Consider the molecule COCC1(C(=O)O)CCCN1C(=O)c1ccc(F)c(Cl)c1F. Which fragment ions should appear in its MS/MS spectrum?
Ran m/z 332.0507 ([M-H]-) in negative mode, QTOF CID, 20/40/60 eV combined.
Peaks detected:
m/z 75.0090 ... 2; 143.9782 ... 12; 146.9808 ... 5 C6H2ClF2-; 152.0495 ... 3; 169.9816 ... 6 C7H2ClFNO-; 171.9715 ... 3; 172.0570 ... 2; 180.0455 ... 36; 200.0519 ... 41; 204.9869 ... 4; 236.0283 ... 56 C12H8ClFNO-; 254.0394 ... 17 C12H10ClFNO2-; 256.0351 ... 100 C12H9ClF2NO-; 268.0545 ... 4 C13H12ClFNO2-; 284.0500 ... 21 C13H12ClFNO3-; 312.0446 ... 13 C14H12ClFNO4-; 332.0519 ... 55 C14H13ClF2NO4-.
